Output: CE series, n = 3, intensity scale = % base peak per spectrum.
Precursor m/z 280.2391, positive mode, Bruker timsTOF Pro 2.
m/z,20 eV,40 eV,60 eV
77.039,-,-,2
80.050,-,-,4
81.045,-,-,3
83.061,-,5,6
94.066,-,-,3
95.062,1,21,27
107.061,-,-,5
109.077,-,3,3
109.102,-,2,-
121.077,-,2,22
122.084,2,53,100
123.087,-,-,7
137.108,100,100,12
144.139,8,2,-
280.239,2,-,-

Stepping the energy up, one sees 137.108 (C8H13N2+) lose its lead to 122.084 (C7H10N2+).
{"adduct": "[M+H]+", "fragments": "137.108 C8H13N2+; 122.084 C7H10N2+; 121.077 C7H9N2+; 95.062 C5H7N2+", "formula": "C16H29N3O", "name": "[(3-tert-butyl-1H-pyrazol-4-yl)methyl]({[(2R,3R)-2-(propan-2-yl)oxolan-3-yl]methyl})amine", "smiles": "N(Cc1c[nH]nc1C(C)(C)C)CC1CCOC1C(C)C"}
